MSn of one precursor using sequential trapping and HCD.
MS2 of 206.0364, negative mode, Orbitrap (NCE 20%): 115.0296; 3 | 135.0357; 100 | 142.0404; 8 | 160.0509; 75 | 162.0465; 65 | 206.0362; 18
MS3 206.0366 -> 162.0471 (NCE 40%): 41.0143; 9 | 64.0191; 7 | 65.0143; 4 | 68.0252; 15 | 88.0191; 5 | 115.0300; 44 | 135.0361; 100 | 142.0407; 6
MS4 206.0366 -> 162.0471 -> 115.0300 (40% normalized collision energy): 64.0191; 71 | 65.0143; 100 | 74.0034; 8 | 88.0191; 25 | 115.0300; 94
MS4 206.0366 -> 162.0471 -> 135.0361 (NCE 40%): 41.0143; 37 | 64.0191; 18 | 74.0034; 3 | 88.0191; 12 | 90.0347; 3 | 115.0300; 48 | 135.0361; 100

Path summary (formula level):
C9H5FN3O2- -(CO2)-> C8H5FN3- -(CH2FN)-> C7H3N2-
C9H5FN3O2- -(CO2)-> C8H5FN3- -(CHN)-> C7H4FN2-
1. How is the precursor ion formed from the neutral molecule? [M-H]-
2. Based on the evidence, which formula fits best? C9H6FN3O2
3. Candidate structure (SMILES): O=C(O)c1ccc(-n2cncn2)c(F)c1
